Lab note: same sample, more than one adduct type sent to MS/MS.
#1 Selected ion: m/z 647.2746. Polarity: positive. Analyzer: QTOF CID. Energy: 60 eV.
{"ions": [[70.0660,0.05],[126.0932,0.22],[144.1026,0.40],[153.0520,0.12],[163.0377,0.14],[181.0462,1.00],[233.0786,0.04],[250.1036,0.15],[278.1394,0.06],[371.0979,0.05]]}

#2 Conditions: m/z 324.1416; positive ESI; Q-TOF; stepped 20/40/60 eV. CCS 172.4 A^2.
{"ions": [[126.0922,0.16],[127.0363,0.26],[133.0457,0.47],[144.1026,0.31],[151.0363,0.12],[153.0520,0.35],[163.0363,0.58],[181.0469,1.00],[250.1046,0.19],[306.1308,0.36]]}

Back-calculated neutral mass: 323.1337 from 647.2746 as [2M+H]+, 323.1343 from 324.1416 as [M+H]+.
Which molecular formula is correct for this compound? C17H19F2NO3
MS2 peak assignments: from the [2M+H]+ precursor, 250.1036 C14H14F2NO+; 181.0462 C10H7F2O+; 144.1026 C7H14NO2+; 126.0932 C7H12NO+; 70.0660 C4H8N+
Molecular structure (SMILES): C1C(C(=O)N(CC(C)C(=O)O)C2CC2)C1c1cccc(F)c1F
